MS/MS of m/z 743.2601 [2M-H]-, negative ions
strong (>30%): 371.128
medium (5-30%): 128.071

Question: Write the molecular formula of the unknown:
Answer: C16H24N2O6S
Question: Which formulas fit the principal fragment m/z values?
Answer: 371.128 C16H23N2O6S-, 128.071 C6H10NO2-
Question: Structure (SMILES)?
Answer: COc1ccc(CCNS(=O)(=O)N2CCC(C(=O)O)CC2)c(OC)c1
Question: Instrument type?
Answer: Bruker timsTOF Pro 2
Question: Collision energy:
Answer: stepped 20/40/60 eV
Question: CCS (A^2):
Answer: 269.3
